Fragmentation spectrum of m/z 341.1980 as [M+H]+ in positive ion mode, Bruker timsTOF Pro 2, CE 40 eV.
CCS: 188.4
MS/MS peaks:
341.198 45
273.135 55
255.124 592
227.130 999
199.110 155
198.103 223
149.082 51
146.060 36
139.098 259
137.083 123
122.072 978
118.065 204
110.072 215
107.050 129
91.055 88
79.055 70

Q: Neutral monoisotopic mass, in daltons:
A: 340.1899
Q: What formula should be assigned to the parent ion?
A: C19H25N4O2+
Q: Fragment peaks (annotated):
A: 255.124 C14H15N4O+, 227.130 C13H15N4+, 139.098 C6H11N4+, 137.083 C6H9N4+, 122.072 C6H8N3+, 118.065 C8H8N+, 110.072 C5H8N3+, 107.050 C7H7O+
Q: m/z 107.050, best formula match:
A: C7H7O+
Q: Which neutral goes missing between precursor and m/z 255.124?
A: C5H10O
Q: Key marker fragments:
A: 91.055 = benzyl/tropylium
Q: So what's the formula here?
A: C19H24N4O2
Q: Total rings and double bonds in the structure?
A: 10
Q: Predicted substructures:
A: amide, benzene ring
Q: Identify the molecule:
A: 2-(cyclopentyloxy)-2-phenyl-N-({5H,6H,7H-pyrrolo[2,1-c][1,2,4]triazol-3-yl}methyl)acetamide
Q: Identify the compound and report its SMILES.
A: C(=O)(NCc1nnc2n1CCC2)C(OC1CCCC1)c1ccccc1
